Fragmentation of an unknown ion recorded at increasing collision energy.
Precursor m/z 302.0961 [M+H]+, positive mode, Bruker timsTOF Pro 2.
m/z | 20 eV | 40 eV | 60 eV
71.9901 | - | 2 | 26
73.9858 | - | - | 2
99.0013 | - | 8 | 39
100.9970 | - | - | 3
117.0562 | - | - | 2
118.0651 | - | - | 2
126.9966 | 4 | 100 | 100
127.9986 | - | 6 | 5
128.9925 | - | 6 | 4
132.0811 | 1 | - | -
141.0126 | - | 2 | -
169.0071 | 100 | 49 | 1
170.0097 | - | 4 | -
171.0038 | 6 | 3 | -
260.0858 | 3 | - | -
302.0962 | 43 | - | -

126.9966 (C4H3N2OS+) becomes the base peak at high energy, while 169.0071 (C6H5N2O2S+) holds that role at low energy.
formula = C15H15N3O2S
smiles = CC(=O)Nc1nc(C(=O)N2c3ccccc3CC2C)cs1
